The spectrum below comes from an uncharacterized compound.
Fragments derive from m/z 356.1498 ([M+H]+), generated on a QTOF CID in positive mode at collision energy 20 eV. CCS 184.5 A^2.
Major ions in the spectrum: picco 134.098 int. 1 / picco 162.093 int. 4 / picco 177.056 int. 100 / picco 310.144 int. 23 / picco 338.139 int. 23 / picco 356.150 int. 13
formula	C20H21NO5
smiles	CC(CNC(=O)c1ccc2c(c1)OCCCO2)(C(=O)O)c1ccccc1
